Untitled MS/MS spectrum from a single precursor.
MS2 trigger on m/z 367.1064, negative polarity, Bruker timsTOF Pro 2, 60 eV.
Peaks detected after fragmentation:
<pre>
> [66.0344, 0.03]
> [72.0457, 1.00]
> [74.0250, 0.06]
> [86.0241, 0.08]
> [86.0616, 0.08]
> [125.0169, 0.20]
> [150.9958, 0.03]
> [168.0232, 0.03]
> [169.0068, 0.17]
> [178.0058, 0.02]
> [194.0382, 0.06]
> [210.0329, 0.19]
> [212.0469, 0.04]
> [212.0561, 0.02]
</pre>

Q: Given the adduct [M-H]-, what is the neutral mass? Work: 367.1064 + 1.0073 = 368.1137 Da.
Within 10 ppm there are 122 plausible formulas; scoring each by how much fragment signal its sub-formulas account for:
C16H21N2O6P -0.1 ppm, 100%
C14H23F2N2O3PS +0.5 ppm, 100%
C17H21ClN2O5 -0.6 ppm, 100%
C10H21ClN8O3S -2.5 ppm, 100%
C11H16N10O3S +2.5 ppm, 100%
In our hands C17H21ClN2O5 and C16H21N2O6P covered the product ions equally; we went with C17H21ClN2O5 (-0.6 ppm, RDBE 8).
Fragment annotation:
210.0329 C10H9ClNO2-, loss of C7H11NO3
194.0382 C10H9ClNO-, loss of C7H11NO4
125.0169 C7H6Cl-, loss of C10H14N2O5
86.0616 C4H8NO-, loss of C13H12ClNO4
86.0241 C3H4NO2-, loss of C14H16ClNO3
74.0250 C2H4NO2-, loss of C15H16ClNO3; glycinate
72.0457 C3H6NO-, loss of C14H14ClNO4
Substructure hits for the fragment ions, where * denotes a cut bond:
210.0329 *OCCN(*)C(=O)c1cccc(Cl)c1C
125.0169 *c1cccc(Cl)c1C
86.0241 *CN(*)CC(=O)O
74.0250 *N(*)CC(=O)O
In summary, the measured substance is CC(=O)N(CC(=O)O)CC1CN(C(=O)c2cccc(Cl)c2C)CCO1, of composition C17H21ClN2O5.
